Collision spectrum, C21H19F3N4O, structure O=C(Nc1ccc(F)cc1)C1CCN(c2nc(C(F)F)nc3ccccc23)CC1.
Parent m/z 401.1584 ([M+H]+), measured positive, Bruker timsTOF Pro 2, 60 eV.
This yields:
strong (>30%): 110.0404 208.0686
medium (5-30%): 83.0293 129.0451 138.0354 161.0513 179.0420 180.0490 181.0567 188.0623 196.0687 206.0975 220.0685 222.0839 234.0847 262.1155
Collision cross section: 190.3
